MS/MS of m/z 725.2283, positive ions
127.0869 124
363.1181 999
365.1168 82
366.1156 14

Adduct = [2M+H]+
Formula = C18H19FN2O3S
Fragments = 127.0869 C6H11N2O+
Groups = amide, carbamate, benzene ring, thiophene, aryl fluoride
Smiles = Cc1cc(C(=O)NCCCN2CCOC2=O)sc1-c1ccc(F)cc1
Name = 5-(4-fluorophenyl)-4-methyl-N-[3-(2-oxo-1,3-oxazolidin-3-yl)propyl]thiophene-2-carboxamide
Instrument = Bruker timsTOF Pro 2
Collision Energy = 20 eV
Ccs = 257.2
